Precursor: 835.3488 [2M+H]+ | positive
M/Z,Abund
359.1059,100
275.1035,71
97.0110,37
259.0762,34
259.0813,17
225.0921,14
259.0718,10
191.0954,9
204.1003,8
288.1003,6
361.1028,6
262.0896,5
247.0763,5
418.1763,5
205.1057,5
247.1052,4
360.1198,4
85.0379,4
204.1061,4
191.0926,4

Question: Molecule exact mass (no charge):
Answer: 417.1722
Question: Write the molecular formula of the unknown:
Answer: C21H27N3O4S
Question: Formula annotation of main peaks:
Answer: 359.1059 C18H19N2O4S+; 262.0896 C14H16NO2S+; 259.0718 C13H11N2O4+; 205.1057 C13H17S+; 204.1003 C12H14NO2+; 97.0110 C5H5S+; 85.0379 C3H5N2O+
Question: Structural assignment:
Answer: CCCNC(=O)NC(=O)CN1CCc2cc(OC)c(OC)cc2C1c1cccs1
Question: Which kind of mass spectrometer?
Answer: Bruker timsTOF Pro 2
Question: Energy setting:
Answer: 60 eV
Question: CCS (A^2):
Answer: 285.5
